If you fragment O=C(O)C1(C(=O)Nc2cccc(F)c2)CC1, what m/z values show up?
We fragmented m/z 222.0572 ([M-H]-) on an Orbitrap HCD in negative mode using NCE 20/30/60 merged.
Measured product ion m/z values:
mz;rel. int. (%)
90.0344;10
110.0407;75
178.0670;100
222.0570;12
